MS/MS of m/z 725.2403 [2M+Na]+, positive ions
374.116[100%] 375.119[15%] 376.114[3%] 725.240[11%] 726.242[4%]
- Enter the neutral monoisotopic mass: 351.1253
- Which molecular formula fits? C16H21N3O4S
- Instrument: Bruker timsTOF Pro 2
- Energy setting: 20 eV
- CCS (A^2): 260.9
